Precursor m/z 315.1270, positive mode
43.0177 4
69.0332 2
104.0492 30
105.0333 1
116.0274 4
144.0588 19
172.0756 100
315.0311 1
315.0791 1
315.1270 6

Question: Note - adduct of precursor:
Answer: [M+H]+
Question: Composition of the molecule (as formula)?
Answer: C16H18N4OS
Question: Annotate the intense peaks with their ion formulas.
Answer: 172.0756 C11H10NO+; 144.0588 C5H10N3S+; 116.0274 C3H6N3S+
Question: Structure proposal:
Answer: CCn1c(C)nnc1SCc1nc(-c2ccccc2)oc1C
Question: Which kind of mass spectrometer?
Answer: Orbitrap ID-X
Question: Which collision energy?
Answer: merged NCE 20/30/60
